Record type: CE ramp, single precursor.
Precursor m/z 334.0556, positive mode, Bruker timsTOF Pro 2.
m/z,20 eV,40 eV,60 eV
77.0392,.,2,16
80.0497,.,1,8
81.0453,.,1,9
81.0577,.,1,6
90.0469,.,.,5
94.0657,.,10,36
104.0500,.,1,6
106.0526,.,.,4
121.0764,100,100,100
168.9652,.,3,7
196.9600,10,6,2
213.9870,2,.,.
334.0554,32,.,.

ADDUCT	[M+H]+
FORMULA	C15H16BrN3O
SMILES	Cc1cc(Br)cc(C(=O)NC2CCc3cn[nH]c3C2)c1
